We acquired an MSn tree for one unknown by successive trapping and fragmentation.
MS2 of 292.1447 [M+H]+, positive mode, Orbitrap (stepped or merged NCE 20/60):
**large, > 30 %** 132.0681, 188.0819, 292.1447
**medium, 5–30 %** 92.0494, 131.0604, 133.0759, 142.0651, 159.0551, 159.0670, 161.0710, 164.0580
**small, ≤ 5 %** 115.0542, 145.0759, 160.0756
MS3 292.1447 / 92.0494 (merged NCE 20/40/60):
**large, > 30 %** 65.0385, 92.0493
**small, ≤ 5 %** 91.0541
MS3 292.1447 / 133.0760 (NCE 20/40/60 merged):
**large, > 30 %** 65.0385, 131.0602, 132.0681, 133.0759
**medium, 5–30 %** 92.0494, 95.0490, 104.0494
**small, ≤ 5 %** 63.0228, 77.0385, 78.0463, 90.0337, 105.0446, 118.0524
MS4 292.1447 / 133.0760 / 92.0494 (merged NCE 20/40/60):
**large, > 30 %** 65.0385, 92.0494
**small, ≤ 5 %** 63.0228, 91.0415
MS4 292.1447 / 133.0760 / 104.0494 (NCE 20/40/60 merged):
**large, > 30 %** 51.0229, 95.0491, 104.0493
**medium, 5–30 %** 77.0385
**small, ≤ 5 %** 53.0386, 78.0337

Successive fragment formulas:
C18H18N3O+, minus C10H9NO gives C8H9N2+, minus C2H3N gives C6H6N+
C18H18N3O+, minus C10H9NO gives C8H9N2+, minus CH3N gives C7H6N+
Molecular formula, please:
C18H17N3O
Structure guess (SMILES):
Cn1cnc2cc(C(=O)N3CCc4ccccc4C3)ccc21
